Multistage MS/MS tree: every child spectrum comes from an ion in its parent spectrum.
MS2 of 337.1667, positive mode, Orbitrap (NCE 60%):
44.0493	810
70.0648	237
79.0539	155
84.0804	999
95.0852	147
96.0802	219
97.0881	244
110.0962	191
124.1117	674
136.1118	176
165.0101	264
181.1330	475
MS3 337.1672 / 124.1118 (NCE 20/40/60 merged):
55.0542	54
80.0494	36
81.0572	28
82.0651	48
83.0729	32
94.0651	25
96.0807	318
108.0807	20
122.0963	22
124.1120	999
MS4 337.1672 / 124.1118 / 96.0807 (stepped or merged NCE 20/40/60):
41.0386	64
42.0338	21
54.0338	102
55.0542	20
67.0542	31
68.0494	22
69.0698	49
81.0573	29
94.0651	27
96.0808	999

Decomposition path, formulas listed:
C18H26ClN2O2+, minus C10H12ClNO2 gives C8H14N+, minus C2H4 gives C6H10N+
Identify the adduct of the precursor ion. [M+H]+. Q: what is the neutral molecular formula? C18H25ClN2O2. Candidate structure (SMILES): CN1CCCC1C1CCCN1C(=O)CC(O)c1ccc(Cl)cc1.
